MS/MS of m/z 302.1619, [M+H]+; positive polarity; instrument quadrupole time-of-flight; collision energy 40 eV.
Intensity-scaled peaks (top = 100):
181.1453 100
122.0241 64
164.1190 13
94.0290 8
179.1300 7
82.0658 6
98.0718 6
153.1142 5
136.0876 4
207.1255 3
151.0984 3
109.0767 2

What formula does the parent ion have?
C15H20N5O2+
State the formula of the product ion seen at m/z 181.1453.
C9H17N4+
Assigned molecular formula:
C15H19N5O2
What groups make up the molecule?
amide, phenol, pyridine, piperidine
What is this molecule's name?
5-[4-(4-ethyl-4H-1,2,4-triazol-3-yl)piperidine-1-carbonyl]pyridin-2-ol
SMILES:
CCn1cnnc1C1CCN(C(=O)c2ccc(O)nc2)CC1
